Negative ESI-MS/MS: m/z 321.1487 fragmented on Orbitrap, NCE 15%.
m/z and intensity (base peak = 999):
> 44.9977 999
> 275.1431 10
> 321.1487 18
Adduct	[M+HCOO]-
Formula	C12H24N2O3S
Smiles	CCC1CN(S(=O)(=O)C(C)C)CCC1NC(C)=O
